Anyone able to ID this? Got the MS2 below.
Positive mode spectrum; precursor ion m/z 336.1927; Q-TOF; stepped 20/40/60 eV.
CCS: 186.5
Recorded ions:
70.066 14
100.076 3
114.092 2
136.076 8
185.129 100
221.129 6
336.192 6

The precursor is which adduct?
[M+H]+
Elemental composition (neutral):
C17H25N3O4
Suggested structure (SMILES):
c1c(NC(=O)C(C)N(C)CC(=O)N2CCOCC2)cccc1OC
